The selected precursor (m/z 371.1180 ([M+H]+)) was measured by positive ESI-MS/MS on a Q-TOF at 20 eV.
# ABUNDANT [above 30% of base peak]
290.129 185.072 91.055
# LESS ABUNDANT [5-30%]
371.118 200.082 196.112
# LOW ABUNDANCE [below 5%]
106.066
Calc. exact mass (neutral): 370.1100
Formula, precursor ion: C18H19N4O3S+
Propose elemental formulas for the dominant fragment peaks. 290.129 C18H16N3O+; 185.072 C11H9N2O+; 91.055 C7H7+
Which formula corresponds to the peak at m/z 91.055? C7H7+
Q: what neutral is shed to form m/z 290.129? H3NO2S
Are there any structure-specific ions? 91.055 = benzyl/tropylium
Give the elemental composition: C18H18N4O3S
Double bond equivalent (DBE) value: 12
Functional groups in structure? amide, sulfonamide, benzene ring, pyrazole
Enter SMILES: c1(C(=O)Nc2ccc(CS(N)(=O)=O)cc2)cnn(Cc2ccccc2)c1
